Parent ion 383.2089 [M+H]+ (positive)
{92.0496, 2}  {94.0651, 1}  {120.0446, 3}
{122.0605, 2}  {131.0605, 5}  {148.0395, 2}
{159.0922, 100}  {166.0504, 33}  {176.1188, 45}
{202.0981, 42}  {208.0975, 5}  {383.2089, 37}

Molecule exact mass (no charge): 382.2005
Possible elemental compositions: C17H34O7S (-2.4 ppm), C21H26N4O3 (+3.0 ppm), C21H26F4N2 (-4.2 ppm), C19H36Cl2O3 (-6.6 ppm); 58 CHNOPSFCl formulas within 10 ppm
Elemental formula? C21H26N4O3
Assigned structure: Cc1[nH]c(C(=O)NCCCc2nc3ccccc3[nH]2)c(C)c1C(=O)OC(C)C
Instrument: Bruker timsTOF Pro 2
CE: stepped 20/40/60 eV
CCS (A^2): 205.8
